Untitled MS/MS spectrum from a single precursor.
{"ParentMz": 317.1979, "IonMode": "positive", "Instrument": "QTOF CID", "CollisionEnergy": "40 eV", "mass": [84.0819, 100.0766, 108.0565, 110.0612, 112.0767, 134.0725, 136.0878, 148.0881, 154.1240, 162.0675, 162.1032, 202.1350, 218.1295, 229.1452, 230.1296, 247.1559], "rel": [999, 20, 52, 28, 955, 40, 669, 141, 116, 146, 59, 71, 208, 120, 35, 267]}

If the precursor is [M+H]+, then M = 317.1979 - 1.0073 = 316.1906 Da.
Of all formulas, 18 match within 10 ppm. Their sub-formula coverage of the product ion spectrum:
C17H24N4O2 +2.2 ppm, 100%
C15H29N2O3P -3.0 ppm, 100%
C16H29ClN2O2 -3.6 ppm, 100%
Equal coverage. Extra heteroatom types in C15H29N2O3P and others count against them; C17H24N4O2 stands (+2.2 ppm, RDBE 8).
MS2 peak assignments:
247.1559 C13H19N4O+, loss of C4H6O
218.1295 C12H16N3O+, loss of C5H9NO
136.0878 C7H10N3+, loss of C10H15NO2
112.0767 C6H10NO+, loss of C11H15N3O
84.0819 C5H10N+, loss of C12H15N3O2; tetrahydropyridinium (piperidine type)
Substructure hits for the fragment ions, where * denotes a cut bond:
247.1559 *N1CCCC(C(=O)Nc2cnc(C3CC3)nc2)C1
136.0878 *Nc1cnc(C2CC2)nc1
84.0819 *C1CCCN(*)C1
These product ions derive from CCCC(=O)N1CCCC(C(=O)Nc2cnc(C3CC3)nc2)C1, molecular formula C17H24N4O2.
